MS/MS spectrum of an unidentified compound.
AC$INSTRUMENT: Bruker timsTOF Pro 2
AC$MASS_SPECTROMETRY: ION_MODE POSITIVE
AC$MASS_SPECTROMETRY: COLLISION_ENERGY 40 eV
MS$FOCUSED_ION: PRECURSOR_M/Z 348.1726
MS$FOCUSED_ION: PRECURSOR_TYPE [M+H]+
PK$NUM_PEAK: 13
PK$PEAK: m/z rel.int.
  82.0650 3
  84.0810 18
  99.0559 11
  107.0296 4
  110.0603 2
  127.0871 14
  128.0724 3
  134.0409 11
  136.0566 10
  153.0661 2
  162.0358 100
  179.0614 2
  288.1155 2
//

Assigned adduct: [M+H]+. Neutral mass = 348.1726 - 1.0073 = 347.1653 Da.
Searched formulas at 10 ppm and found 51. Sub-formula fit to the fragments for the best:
C18H22FN3O3 +2.3 ppm, 99%
C21H21N3O2 +5.6 ppm, 86%
C26H21N -6.0 ppm, 66%
Flag: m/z 134.0409 has no C21H21N3O2-derived formula; C18H22FN3O3 gives C8H5FN+.
Highest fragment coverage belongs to C18H22FN3O3, which deviates by +2.3 ppm and has RDBE 9.
Explaining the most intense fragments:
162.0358 C9H5FNO+, loss of C9H18N2O2
136.0566 C8H7FN+, loss of C10H16N2O3
134.0409 C8H5FN+, loss of C10H18N2O3
127.0871 C6H11N2O+, loss of C12H12FNO2
84.0810 C5H10N+, loss of C13H13FN2O3; tetrahydropyridinium (piperidine type)
Record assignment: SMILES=CC(C)OC(=O)N1CCC(NC(=O)c2cc3c(F)cccc3[nH]2)CC1; formula=C18H22FN3O3
